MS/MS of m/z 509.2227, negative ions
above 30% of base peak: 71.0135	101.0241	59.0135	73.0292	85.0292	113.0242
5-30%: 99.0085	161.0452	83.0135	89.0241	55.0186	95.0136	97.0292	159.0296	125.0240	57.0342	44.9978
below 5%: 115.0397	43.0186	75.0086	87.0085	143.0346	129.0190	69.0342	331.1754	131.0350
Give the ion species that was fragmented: [M+HCOO]-
Assigned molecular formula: C21H36O11
Total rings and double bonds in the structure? 4
Which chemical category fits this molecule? Prenol lipids / Terpene glycosides
Annotation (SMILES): CC1(C)C2CC(OC3OC(COC4OCC(O)(CO)C4O)C(O)C(O)C3O)C1(C)CC2O
Instrument: Orbitrap ID-X
Collision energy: NCE 60
